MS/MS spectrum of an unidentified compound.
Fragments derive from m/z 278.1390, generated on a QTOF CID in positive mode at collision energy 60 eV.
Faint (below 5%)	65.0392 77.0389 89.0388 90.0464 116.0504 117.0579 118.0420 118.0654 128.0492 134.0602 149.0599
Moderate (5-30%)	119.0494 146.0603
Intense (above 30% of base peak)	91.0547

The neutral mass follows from [M+H]+ as 278.1390 - 1.0073 = 277.1317 Da.
Elemental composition C15H19NO4 (+1.1 ppm, RDBE 7), picked from 15 formulas within 10 ppm.
Consistent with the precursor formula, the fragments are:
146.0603 C9H8NO+, loss of C6H12O3
119.0494 C8H7O+, loss of C7H13NO3
116.0504 C8H6N+, loss of C7H14O4
91.0547 C7H7+, loss of C8H13NO4; benzyl/tropylium
65.0392 C5H5+, loss of C10H15NO4
Parts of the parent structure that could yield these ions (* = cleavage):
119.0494 *c1ccccc1COC
91.0547 *Cc1ccccc1*
Taken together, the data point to 1-[2-(methoxymethyl)benzoyl]piperidine-3-carboxylic acid (C15H19NO4; COCc1ccccc1C(=O)N1CCCC(C(=O)O)C1).
